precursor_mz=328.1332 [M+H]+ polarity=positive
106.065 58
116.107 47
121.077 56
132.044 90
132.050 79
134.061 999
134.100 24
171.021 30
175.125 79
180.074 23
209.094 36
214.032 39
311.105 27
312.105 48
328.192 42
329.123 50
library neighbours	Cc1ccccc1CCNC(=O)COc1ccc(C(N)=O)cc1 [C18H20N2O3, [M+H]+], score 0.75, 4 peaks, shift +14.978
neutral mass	327.1253
formula	C14H21N3O4S
fragments	312.105 C13H18N3O4S+, 171.021 C6H7N2O2S+, 134.061 C8H8NO+, 132.044 C8H6NO+, 121.077 C7H9N2+, 116.107 C6H14NO+, 106.065 C7H8N+
name	4-({[(2,6-dimethylmorpholin-4-yl)sulfonyl]amino}methyl)benzamide
smiles	CC1CN(S(=O)(=O)NCc2ccc(C(N)=O)cc2)CC(C)O1
instrument	Bruker timsTOF Pro 2
collision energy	20 eV
ccs	181.9
